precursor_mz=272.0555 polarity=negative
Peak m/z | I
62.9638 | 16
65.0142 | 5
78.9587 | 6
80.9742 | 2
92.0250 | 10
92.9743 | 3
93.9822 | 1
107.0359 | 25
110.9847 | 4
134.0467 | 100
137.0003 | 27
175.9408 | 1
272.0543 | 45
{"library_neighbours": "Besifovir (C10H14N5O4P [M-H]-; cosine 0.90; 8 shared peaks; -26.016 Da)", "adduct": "[M-H]-", "formula": "C8H12N5O4P", "class": "Imidazopyrimidines / Purines and purine derivatives", "name": "Adefovir", "smiles": "Nc1ncnc2c1ncn2CCOCP(=O)(O)O", "instrument": "Orbitrap ID-X, MSn scans merged into one pseudo-MS2", "collision_energy": "NCE 20/30/40/60 merged"}
